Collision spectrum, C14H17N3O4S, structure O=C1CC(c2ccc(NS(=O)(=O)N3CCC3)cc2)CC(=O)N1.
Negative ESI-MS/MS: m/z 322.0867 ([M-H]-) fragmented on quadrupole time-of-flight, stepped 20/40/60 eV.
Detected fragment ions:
strong (>30%): 117.059 [C8H7N-] 202.075 [C11H10N2O2-] 322.087 [C14H16N3O4S-]
medium (5-30%): 77.966 [NO2S-] 116.051 [C8H6N-] 118.066 [C8H8N-] 160.064 161.071 [C9H9N2O-] 201.067 [C11H9N2O2-] 265.030 [C11H9N2O4S-] 294.055 [C12H12N3O4S-]
weak (<5%): 159.056 [C9H7N2O-]
